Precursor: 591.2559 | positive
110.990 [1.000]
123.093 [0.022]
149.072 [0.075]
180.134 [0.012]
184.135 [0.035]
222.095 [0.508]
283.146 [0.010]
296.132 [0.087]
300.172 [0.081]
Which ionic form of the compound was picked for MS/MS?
[2M+H]+
Monoisotopic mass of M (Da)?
295.1242
Q: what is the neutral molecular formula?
C15H21NO3S
Give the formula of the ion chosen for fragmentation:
C30H43N2O6S2+
Key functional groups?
ester; amide; pyrrolidine; thiophene
SMILES:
C1CC(C(=O)OCC)(C(C)C)CN1C(=O)c1ccsc1
Name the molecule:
ethyl 3-(propan-2-yl)-1-(thiophene-3-carbonyl)pyrrolidine-3-carboxylate
MS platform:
Bruker timsTOF Pro 2
Energy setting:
60 eV
CCS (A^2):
243.9
